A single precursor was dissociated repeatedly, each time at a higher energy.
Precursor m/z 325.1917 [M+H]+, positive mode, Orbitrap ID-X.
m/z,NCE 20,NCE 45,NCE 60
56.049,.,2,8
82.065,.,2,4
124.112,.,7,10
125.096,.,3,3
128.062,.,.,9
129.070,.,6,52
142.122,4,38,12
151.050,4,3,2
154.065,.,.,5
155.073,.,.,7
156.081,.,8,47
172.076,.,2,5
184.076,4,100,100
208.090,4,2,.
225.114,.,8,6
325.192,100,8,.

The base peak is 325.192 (C20H25N2O2+) when the collision energy is low and 184.076 (C12H10NO+) when it is high.
1. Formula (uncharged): C20H24N2O2
2. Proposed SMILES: CCC1(CO)CCN(C(=O)c2cncc(-c3ccccc3)c2)CC1
